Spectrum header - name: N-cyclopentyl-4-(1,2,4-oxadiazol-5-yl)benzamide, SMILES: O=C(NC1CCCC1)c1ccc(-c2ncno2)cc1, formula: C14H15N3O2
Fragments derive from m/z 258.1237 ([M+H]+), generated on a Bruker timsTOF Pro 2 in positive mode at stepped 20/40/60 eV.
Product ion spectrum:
74.0163 (4)  75.0239 (13)  77.0397 (3)  92.0501 (3)  103.0184 (38)  104.0258 (5)  105.0342 (5)  120.0448 (9)  121.0527 (3)  148.0401 (42)  216.1025 (100)
